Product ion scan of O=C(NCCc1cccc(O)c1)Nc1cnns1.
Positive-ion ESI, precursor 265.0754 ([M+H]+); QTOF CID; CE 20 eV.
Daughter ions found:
DOMINANT: 102.0124
INTERMEDIATE: 121.0649 / 127.9919 / 138.0918 / 265.0755
CCS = 154.6
